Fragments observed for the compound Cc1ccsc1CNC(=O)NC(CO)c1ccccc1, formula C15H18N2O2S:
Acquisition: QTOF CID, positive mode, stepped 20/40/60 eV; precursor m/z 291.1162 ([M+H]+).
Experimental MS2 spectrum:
{"m_z": [111.0268, 103.0547, 121.0653, 77.0394, 138.0919, 171.0594, 120.0815, 79.0548, 91.0548, 73.0406, 67.0552], "height": [100, 34, 33, 16, 7, 4, 4, 3, 3, 2, 2]}
CCS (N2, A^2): 241.6
